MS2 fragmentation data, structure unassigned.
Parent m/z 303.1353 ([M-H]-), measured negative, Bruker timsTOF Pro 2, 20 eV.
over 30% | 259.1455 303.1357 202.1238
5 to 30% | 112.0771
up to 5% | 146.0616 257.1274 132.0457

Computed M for [M-H]-: 303.1353 + 1.0073 = 304.1426
29 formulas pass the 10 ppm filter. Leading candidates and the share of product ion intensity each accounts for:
C8H22ClFN6O3 -0.1 ppm, 58%
C16H20N2O4 +0.9 ppm, 98%
C13H24ClF3O2 +2.9 ppm, 56%
C11H21ClN6O2 +3.7 ppm, 59%
C10H21N6O3P +4.3 ppm, 98%
Candidate C16H20N2O4 preferred (+0.9 ppm, RDBE 8); candidates such as C10H21N6O3P achieve the same coverage only with more heteroatom kinds.
Fragments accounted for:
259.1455 C15H19N2O2-, loss of carbon dioxide (CO2)
202.1238 C13H16NO-, loss of C3H3NO3
146.0616 C9H8NO-, loss of C7H11NO3
132.0457 C8H6NO-, loss of C8H13NO3
112.0771 C6H10NO-, loss of C10H9NO3
Output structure O=C(O)CNC(=O)c1ccc(CNC(=O)C2CCCC2)cc1, formula C16H20N2O4.
